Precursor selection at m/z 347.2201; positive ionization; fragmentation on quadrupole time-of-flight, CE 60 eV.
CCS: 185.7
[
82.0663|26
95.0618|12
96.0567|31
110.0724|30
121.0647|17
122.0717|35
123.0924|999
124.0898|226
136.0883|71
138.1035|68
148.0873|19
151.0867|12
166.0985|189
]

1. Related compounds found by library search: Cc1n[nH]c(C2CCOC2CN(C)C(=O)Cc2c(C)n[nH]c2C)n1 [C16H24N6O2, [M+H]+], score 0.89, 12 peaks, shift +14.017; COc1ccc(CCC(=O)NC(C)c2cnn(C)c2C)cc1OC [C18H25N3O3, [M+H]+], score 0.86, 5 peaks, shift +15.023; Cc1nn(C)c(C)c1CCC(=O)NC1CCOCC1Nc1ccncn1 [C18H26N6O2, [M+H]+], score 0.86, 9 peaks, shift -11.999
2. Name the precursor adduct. [M+H]+
3. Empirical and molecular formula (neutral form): C17H26N6O2
4. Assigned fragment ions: 166.0985 C8H12N3O+, 136.0883 C7H10N3+, 123.0924 C7H11N2+
5. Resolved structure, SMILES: n1(C)nc(C)c(CC(=O)N(C)CC2OCCC2c2nc(C)n[nH]2)c1C
